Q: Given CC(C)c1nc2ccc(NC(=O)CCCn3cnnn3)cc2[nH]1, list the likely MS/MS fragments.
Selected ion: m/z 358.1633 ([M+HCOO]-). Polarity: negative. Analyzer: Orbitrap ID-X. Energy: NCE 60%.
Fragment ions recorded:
174.1028   100, 131.0480   86, 41.0140   69, 242.1288   42 C14H16N3O-, 200.0820   31 C11H10N3O-, 173.0948   23, 226.0978   16 C13H12N3O-, 109.0404   14
